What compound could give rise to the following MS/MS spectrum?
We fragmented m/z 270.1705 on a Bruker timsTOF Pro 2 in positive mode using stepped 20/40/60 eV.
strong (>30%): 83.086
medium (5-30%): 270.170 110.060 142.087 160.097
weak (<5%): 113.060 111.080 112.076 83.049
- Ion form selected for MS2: [M+H]+
- Assign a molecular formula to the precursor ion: C14H24NO4+
- Major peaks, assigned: 142.087 C7H12NO2+, 110.060 C6H8NO+, 83.086 C6H11+
- Peak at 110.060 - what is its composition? C6H8NO+
- What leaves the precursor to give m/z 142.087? C7H12O2
- Composition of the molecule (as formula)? C14H23NO4
- Which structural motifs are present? carboxylic acid; amide; methoxy; pyrrolidine
- SMILES: O=C(N1CCC(COC)(C(=O)O)C1)C1(C)CCCC1
